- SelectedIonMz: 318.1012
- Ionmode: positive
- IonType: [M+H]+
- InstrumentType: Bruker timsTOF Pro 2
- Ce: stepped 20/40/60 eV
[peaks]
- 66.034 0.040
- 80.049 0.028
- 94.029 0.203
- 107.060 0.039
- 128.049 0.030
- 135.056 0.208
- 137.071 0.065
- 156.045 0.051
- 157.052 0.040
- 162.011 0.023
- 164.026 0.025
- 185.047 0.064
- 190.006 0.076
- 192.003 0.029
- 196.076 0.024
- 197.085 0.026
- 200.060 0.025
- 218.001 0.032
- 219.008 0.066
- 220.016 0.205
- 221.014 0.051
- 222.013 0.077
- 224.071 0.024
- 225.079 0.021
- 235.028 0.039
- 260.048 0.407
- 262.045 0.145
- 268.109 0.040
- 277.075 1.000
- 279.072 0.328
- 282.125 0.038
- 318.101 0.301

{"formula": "C16H16ClN3O2", "fragments": "190.006 C10H5ClNO+; 137.071 C7H9N2O+; 135.056 C7H7N2O+", "groups": "amide; benzene ring; pyrimidine; aryl chloride", "smiles": "Cc1ncc(C(=O)N2CC(C)Oc3c(Cl)cccc32)c(C)n1"}
